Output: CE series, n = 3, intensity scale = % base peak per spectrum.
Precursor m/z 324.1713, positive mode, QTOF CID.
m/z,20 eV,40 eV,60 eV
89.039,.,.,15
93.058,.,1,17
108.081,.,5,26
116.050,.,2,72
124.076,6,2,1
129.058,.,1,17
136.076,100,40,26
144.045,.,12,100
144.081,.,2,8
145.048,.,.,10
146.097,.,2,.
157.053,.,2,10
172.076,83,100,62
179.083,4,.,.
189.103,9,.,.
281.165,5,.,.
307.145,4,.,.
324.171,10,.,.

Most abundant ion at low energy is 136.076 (C8H10NO+); at high energy it is 144.045 (C9H6NO+).
What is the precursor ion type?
[M+H]+
What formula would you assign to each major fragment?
172.076 C11H10NO+, 157.053 C10H7NO+, 144.045 C9H6NO+, 136.076 C8H10NO+, 129.058 C9H7N+, 116.050 C8H6N+, 108.081 C7H10N+, 93.058 C6H7N+
Formula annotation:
C19H21N3O2
Structure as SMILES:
CCn1cc(C(=O)NCc2c(C)cc(C)[nH]c2=O)c2ccccc21
